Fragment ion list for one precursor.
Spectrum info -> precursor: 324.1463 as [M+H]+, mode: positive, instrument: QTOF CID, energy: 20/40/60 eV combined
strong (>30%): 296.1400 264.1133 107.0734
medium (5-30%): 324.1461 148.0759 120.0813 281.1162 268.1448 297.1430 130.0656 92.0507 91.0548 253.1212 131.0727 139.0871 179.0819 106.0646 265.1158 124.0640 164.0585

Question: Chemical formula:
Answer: C17H17N5O2
Question: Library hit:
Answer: N-(3-methoxy-6-methylpyridin-2-yl)-1-(3-methylphenyl)-1H-1,2,3-triazole-4-carboxamide
Question: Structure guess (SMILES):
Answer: COc1ccc(C)nc1NC(=O)c1cn(-c2cccc(C)c2)nn1
